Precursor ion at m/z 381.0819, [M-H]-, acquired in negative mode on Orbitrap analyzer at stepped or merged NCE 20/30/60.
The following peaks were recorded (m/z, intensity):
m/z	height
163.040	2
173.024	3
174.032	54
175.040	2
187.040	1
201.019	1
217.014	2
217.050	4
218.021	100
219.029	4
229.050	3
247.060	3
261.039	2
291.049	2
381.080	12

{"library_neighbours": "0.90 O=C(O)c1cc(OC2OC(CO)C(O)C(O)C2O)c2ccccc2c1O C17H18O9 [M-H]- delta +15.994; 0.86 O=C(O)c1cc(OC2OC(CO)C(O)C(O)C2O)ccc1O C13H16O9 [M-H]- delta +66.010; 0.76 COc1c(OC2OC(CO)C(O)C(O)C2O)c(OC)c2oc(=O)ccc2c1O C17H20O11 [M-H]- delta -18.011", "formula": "C17H18O10", "precursor_ion": "C17H17O10-", "fragments": "219.029 C11H7O5-; 218.021 C11H6O5-; 174.032 C10H6O3-", "smiles": "O=C(O)c1cc(O)c2cccc(O)c2c1OC1OC(CO)C(O)C(O)C1O"}
